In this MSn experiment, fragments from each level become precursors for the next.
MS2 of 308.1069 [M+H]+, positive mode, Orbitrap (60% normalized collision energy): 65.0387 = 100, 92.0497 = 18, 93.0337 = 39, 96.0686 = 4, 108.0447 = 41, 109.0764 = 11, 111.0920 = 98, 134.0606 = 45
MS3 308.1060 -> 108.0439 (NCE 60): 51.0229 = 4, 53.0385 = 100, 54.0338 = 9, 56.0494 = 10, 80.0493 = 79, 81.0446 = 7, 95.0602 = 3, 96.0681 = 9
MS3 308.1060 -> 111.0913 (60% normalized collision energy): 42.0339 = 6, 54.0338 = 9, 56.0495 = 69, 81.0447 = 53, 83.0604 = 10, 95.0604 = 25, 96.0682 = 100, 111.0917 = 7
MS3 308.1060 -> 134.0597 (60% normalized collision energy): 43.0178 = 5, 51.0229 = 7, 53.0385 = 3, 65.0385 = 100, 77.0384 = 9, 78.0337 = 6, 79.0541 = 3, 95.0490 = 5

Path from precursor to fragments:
C14H18N3O3S+ -(C8H7NO3S)-> C6H11N2+
C14H18N3O3S+ -(C6H10N2O2S)-> C8H8NO+
formula: C14H17N3O3S
smiles: CCc1nc(C)cn1S(=O)(=O)c1ccc(NC(C)=O)cc1
